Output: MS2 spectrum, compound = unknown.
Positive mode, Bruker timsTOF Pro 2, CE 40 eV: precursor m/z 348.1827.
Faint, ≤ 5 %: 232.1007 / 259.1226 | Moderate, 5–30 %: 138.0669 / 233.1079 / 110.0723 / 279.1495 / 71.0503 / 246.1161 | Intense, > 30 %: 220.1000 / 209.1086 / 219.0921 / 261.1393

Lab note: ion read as [M+H]+, so M = 348.1827 - 1.0073 = 347.1754 Da.
39 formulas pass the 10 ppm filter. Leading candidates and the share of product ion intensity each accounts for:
C20H21N5O +2.3 ppm, 100%
C16H26FNO6 +2.9 ppm, 100%
C16H29NO5S -3.5 ppm, 99%
C12H25N7O3S +4.2 ppm, 100%
Tie-break: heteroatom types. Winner C20H21N5O (+2.3 ppm, RDBE 13); runner-up C16H26FNO6 needs more element kinds.
Subformula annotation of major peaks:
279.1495 C18H19N2O+, loss of C2H3N3
261.1393 C18H17N2+, loss of C2H5N3O
233.1079 C16H13N2+, loss of C4H9N3O
220.1000 C15H12N2+, loss of C5H10N3O
219.0921 C15H11N2+, loss of C5H11N3O
209.1086 C14H13N2+, loss of C6H9N3O
138.0669 C6H8N3O+, loss of C14H14N2
110.0723 C5H8N3+, loss of C15H14N2O
71.0503 C4H7O+, loss of C16H15N5
Structural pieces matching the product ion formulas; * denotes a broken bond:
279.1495 *CCCC(=O)Nc1ccccc1N1CCc2ccccc21
209.1086 *Nc1ccccc1N1CCc2ccccc21
138.0669 *C(=O)CCCn1cncn1
110.0723 *CCCn1cncn1
Pretty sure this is O=C(CCCn1cncn1)Nc1ccccc1N1CCc2ccccc21 - formula checks out as C20H21N5O.
